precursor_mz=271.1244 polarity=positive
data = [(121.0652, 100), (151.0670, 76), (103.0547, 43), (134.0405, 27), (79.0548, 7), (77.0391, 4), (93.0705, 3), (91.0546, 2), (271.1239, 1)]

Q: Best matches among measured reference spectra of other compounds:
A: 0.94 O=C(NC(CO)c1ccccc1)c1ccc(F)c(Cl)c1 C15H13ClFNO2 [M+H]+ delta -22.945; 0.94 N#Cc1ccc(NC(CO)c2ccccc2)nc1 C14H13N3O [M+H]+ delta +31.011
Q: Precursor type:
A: [M+H]+
Q: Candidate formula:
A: C16H15FN2O
Q: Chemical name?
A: 2-fluoro-5-{[(2-hydroxy-1-phenylethyl)amino]methyl}benzonitrile
Q: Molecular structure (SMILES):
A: N#Cc1cc(CNC(CO)c2ccccc2)ccc1F
Q: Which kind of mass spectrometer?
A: Bruker timsTOF Pro 2
Q: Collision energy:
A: 20 eV
Q: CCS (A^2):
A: 166.6
